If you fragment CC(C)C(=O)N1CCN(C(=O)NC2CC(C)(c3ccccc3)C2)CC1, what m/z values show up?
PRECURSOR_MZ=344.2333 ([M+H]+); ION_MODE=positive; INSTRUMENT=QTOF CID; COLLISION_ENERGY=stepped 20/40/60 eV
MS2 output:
87.0925:71[C4H11N2+] 91.0551:3[C7H7+] 113.0717:7[C5H9N2O+] 114.0919:3[C6H12NO+] 115.0552:2[C9H7+] 117.0706:5[C9H9+] 145.1018:7[C11H13+] 157.1341:100[C8H17N2O+] 344.2334:4[C20H30N3O2+]
